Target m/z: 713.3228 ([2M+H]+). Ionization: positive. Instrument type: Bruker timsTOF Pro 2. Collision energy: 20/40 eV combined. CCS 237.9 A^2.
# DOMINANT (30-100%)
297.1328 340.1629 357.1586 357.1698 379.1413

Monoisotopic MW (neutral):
356.1572
Give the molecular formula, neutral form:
C15H19F3N6O
Rings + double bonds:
8
